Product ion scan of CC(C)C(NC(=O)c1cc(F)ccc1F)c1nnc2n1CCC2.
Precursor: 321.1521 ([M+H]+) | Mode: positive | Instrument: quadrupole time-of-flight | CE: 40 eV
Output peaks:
over 30%	110.072 141.015 164.119
5 to 30%	137.083
up to 5%	212.089 321.153
Ion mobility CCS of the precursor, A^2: 174.6
